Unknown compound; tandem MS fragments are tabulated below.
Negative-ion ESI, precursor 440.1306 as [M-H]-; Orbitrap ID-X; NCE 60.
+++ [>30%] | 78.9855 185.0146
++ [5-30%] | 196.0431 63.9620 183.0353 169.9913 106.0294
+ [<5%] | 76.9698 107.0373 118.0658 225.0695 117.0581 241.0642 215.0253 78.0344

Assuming [M-H]-, subtracting the adduct gives 440.1306 + 1.0073 = 441.1379 Da for the neutral.
113 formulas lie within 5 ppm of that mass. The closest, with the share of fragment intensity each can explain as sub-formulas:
C21H28ClNO5S +0.5 ppm, 99%
C12H24FN9O4S2 +0.5 ppm, 99%
C14H28ClN7O3S2 -1.1 ppm, 100%
C19H27N3O5S2 -3.0 ppm, 100%
Coverage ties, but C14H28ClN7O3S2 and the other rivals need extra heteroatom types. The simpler C19H27N3O5S2 is right (-3.0 ppm; RDBE 8).
Working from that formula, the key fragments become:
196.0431 C9H10NO2S-, loss of C10H16N2O3S
185.0146 C7H7NO3S-, loss of C12H19N2O2S
183.0353 C8H9NO2S-, loss of C11H17N2O3S
169.9913 C6H4NO3S-, loss of C13H22N2O2S
106.0294 C6H4NO-, loss of C13H22N2O4S2
78.9855 CH3O2S-, loss of C18H23N3O3S
76.9698 CHO2S-, loss of C18H25N3O3S
63.9620 O2S-, loss of C19H26N3O3S
Cleavage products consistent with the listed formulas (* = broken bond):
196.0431 *CCc1ccc(NS(C)(=O)=O)cc1
185.0146 *Oc1ccc(NS(C)(=O)=O)cc1
183.0353 *Cc1ccc(NS(C)(=O)=O)cc1
169.9913 *Oc1ccc(NS(*)(=O)=O)cc1
Here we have Dofetilide, C19H27N3O5S2, whose SMILES is CN(CCOc1ccc(NS(C)(=O)=O)cc1)CCc1ccc(NS(C)(=O)=O)cc1.
Which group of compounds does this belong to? Benzene and substituted derivatives / Sulfanilides
